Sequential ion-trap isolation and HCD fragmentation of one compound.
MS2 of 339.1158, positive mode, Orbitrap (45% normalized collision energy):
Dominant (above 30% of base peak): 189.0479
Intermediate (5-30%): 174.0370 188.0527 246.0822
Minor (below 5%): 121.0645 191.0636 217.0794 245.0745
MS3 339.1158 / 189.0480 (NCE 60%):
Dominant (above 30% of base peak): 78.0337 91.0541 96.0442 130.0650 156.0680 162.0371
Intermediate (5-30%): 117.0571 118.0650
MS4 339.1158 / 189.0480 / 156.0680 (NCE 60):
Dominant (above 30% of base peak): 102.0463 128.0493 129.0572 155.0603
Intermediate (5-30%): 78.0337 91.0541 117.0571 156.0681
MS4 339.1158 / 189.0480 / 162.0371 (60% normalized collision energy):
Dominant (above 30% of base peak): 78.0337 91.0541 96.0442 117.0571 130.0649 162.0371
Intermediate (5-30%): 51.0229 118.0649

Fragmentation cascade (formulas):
C19H19N2O2S+, minus C9H10O2 gives C10H9N2S+, minus HS gives C10H8N2+
C19H19N2O2S+, minus C9H10O2 gives C10H9N2S+, minus CHN gives C9H8NS+
adduct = [M+H]+
formula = C19H18N2O2S
smiles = O=C(NCc1cncc(-c2cccs2)c1)C(C)Oc1ccccc1
